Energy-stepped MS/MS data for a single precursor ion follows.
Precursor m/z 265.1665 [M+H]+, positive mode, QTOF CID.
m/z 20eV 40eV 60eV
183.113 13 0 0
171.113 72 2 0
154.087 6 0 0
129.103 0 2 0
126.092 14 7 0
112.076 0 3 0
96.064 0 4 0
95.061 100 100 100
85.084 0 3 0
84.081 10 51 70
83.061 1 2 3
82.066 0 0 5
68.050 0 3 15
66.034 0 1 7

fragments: 183.113 C9H15N2O2+; 171.113 C8H15N2O2+; 126.092 C7H12NO+; 95.061 C5H7N2+; 84.081 C5H10N+; 68.050 C4H6N+
formula: C13H20N4O2
smiles: CC(=O)N1CCC(C)(C(=O)NCc2c[nH]nc2C)C1
